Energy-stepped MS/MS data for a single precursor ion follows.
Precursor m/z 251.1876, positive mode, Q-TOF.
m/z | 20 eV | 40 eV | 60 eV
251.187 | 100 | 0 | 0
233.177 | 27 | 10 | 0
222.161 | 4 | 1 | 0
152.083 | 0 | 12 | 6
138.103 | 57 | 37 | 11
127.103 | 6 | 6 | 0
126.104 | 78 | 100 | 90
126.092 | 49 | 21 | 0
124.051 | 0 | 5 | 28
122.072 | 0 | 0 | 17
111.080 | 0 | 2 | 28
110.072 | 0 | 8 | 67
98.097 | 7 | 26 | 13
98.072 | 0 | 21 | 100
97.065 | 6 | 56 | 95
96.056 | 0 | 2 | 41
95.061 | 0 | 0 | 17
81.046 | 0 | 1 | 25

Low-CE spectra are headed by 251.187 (C13H23N4O+); high-CE spectra are headed by 98.072 (C4H8N3+).
Adduct: [M+H]+
Fragments: 233.177 C13H21N4+, 152.083 C7H10N3O+, 138.103 C7H12N3+, 126.104 C6H12N3+, 126.092 C7H12NO+, 124.051 C5H6N3O+, 122.072 C6H8N3+, 111.080 C7H11O+
Formula: C13H22N4O
Smiles: CCc1cc(NC(=O)C2CNCC2(C)C)nn1C
